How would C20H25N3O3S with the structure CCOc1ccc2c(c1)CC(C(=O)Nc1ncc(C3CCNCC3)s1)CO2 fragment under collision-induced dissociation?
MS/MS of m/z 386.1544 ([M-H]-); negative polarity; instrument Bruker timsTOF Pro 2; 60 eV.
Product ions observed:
     ProductMz norm. int. [%]     assignment
        97.994             56       C3H2N2S-
       117.034              4         C8H5O-
       121.028              4        C7H5O2-
       133.029              8        C8H5O2-
       134.037             43
       145.029             20        C9H5O2-
       147.045              3        C9H7O2-
       148.052             24
       148.087              3
       161.024             73
       162.032            100
       175.040              5       C10H7O3-
       182.074              2
       191.071              3      C11H11O3-
